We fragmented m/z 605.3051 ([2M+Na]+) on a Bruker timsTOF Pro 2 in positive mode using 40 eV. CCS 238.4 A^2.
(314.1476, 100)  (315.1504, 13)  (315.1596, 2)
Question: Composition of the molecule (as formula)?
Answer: C15H21N3O3
Question: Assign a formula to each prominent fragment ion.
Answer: 314.1476 C15H21N3NaO3+
